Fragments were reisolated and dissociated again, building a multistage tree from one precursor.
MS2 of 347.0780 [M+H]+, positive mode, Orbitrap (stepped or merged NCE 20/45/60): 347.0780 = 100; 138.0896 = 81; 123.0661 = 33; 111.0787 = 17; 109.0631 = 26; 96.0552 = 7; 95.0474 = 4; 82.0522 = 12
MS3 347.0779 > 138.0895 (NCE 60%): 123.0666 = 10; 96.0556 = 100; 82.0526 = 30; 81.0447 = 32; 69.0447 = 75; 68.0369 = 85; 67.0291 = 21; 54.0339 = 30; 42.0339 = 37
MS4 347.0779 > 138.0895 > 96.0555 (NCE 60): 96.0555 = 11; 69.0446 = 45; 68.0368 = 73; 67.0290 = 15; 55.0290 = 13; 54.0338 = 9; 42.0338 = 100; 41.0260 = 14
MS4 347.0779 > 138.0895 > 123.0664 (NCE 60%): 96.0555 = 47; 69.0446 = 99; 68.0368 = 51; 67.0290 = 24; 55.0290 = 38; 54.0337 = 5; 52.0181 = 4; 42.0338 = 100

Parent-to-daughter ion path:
C13H14F3N4O2S+ -(C7H4F3O2S)-> C6H10N4+ -(C2H4N)-> C4H6N3+
C13H14F3N4O2S+ -(C7H4F3O2S)-> C6H10N4+ -(CH3)-> C5H7N4+
Formula: C13H13F3N4O2S
Smiles: CN(C)c1ncc(NS(=O)(=O)c2cccc(C(F)(F)F)c2)cn1
